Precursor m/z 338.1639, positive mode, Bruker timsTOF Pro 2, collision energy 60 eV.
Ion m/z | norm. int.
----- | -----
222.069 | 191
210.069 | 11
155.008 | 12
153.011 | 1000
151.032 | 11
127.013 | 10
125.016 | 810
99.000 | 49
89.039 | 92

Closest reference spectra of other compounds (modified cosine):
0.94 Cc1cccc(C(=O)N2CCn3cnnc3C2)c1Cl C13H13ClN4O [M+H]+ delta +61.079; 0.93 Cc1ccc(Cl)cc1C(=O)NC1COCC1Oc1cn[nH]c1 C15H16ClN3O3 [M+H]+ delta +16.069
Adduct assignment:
[M+H]+
Formulas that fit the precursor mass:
C17H24ClN3O2 (+2.7 ppm), C12H21F6N3O (-6.7 ppm), C20H20FN3O (-7.2 ppm), C12H22ClF2N7 (-8.0 ppm); 38 CHNOPSFCl formulas within 10 ppm
Formula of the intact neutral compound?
C17H24ClN3O2
Functional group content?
amide; tertiary amine; benzene ring; aryl chloride
Q: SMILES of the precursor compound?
Cc1ccc(C(=O)N2CCCN(CC(=O)N(C)C)CC2)cc1Cl
